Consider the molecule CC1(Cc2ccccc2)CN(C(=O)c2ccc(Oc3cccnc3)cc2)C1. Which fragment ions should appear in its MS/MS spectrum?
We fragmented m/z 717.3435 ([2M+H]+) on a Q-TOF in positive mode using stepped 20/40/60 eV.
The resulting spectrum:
Low, up to 5%: [145.102 [C11H13+], 215.082 [C12H11N2O2+]]
Mid, 5 to 30%: [198.056 [C12H8NO2+]]
High, over 30%: [359.176 [C23H23N2O2+]]
CCS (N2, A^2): 273.3
